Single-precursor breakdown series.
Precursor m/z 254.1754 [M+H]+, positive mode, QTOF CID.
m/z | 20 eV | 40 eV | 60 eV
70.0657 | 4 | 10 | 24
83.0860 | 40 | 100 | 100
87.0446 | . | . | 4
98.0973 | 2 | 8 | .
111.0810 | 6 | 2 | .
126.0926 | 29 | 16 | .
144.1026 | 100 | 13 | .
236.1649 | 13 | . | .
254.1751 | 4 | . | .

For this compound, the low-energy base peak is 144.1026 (C7H14NO2+) and the high-energy base peak is 83.0860 (C6H11+).
- Key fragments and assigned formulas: 236.1649 C14H22NO2+, 144.1026 C7H14NO2+, 126.0926 C7H12NO+, 83.0860 C6H11+, 70.0657 C4H8N+
- Based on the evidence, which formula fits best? C14H23NO3
- What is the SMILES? CC(CN(C(=O)C1CCCCC1)C1CC1)C(=O)O
